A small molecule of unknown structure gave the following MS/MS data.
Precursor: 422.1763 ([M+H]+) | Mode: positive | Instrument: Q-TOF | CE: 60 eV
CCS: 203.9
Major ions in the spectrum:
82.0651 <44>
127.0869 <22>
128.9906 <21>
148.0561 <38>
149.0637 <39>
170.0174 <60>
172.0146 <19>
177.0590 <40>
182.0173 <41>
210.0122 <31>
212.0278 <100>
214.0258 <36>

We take [M+H]+, so the intact neutral weighs 422.1763 - 1.0073 = 421.1690 Da.
We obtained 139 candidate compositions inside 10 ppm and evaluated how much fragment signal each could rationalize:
C18H24FN7O2S -1.4 ppm, 100%
C20H25ClFN5O2 +2.2 ppm, 100%
C19H25FN5O3P +2.7 ppm, 100%
In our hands C20H25ClFN5O2 and C18H24FN7O2S covered the product ions equally; we went with C20H25ClFN5O2 (+2.2 ppm, RDBE 10).
So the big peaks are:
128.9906 C6H3ClF+, loss of C14H23N5O2
82.0651 C5H8N+, loss of C15H18ClFN4O2
Fragments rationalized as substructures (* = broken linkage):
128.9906 *c1ccc(F)c(Cl)c1
82.0651 *C1CCN(*)CC1
The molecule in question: 2-{1-[1-(3-chloro-4-fluorophenyl)-5-methyl-1H-1,2,3-triazole-4-carbonyl]piperidin-4-yl}oxan-3-amine (C20H25ClFN5O2), SMILES Cc1c(C(=O)N2CCC(C3OCCCC3N)CC2)nnn1-c1ccc(F)c(Cl)c1.
